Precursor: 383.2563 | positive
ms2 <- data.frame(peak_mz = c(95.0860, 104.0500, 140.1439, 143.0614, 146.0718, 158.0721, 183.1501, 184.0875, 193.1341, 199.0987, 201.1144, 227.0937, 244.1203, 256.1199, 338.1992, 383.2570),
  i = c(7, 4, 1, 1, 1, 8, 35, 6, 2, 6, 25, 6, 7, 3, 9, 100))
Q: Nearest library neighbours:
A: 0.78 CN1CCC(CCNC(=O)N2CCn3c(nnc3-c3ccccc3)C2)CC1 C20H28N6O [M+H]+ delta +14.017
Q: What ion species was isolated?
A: [M+H]+
Q: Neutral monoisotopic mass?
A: 382.2481
Q: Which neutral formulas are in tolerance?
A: C21H30N6O (+2.4 ppm), C21H38N2S2 (+3.6 ppm), C21H35FN2OS (+9.4 ppm); 36 CHNOPSFCl formulas within 10 ppm
Q: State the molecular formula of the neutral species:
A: C21H30N6O
Q: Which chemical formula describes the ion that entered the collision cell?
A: C21H31N6O+
Q: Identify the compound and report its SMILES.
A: CN(C)CC1(CNC(=O)N2CCn3c(nnc3-c3ccccc3)C2)CCCC1
Q: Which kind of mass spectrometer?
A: Bruker timsTOF Pro 2
Q: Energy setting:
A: 20/40/60 eV combined
Q: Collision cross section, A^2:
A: 191.5
